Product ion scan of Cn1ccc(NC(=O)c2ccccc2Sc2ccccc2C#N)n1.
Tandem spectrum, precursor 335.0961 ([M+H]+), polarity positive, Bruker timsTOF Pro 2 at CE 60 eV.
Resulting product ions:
msms = [
    (139.0548,52),
    (164.0495,4),
    (166.0652,3),
    (177.0579,8),
    (183.0267,44),
    (185.0246,4),
    (208.0218,5),
    (209.0299,100),
    (211.0285,8),
    (238.0325,13)
]
